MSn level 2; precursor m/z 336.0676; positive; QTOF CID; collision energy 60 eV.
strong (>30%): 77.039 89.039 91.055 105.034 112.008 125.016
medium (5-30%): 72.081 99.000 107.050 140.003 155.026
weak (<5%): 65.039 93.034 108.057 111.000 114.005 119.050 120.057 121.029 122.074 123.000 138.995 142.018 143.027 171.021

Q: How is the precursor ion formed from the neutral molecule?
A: [M+H]+
Q: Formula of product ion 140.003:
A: C2H6NO4S+
Q: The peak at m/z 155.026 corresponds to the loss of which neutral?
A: C5H11NO4S
Q: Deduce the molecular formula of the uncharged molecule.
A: C13H18ClNO5S
Q: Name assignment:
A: 2-(N-propyl-5-chloro-4-methoxy-2-methylbenzenesulfonamido)acetic acid
Q: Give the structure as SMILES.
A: CCCN(CC(=O)O)S(=O)(=O)c1cc(Cl)c(OC)cc1C
